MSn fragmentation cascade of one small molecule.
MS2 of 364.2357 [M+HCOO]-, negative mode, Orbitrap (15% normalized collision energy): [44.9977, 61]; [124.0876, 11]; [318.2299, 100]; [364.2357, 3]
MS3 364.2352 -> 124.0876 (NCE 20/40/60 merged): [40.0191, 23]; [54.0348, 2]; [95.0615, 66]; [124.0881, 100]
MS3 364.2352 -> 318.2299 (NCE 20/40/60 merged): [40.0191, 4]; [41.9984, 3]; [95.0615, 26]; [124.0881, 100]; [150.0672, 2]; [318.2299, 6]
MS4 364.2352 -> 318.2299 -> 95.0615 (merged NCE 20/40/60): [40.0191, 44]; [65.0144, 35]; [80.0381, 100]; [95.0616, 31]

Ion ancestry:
C18H30N5O3- -(C12H20N2O3)-> C6H10N3-
C18H30N5O3- -(CH2O2)-> C17H28N5O- -(C12H21N3O)-> C5H7N2-
FORMULA	C17H29N5O
SMILES	CCc1cc(CNC(=O)NC2CCN(C3CCCC3)CC2)[nH]n1
